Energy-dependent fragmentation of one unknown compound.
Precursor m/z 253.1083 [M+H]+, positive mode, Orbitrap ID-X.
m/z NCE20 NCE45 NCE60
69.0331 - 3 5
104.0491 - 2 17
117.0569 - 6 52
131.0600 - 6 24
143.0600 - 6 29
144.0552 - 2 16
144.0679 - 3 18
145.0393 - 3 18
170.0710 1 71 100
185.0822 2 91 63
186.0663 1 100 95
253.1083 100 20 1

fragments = 185.0822 C10H9N4+, 145.0393 C8H5N2O+, 144.0679 C9H8N2+, 143.0600 C9H7N2+, 131.0600 C8H7N2+
formula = C14H12N4O
smiles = c1cc(-c2noc(C3CC3)n2)cc(-n2ccnc2)c1
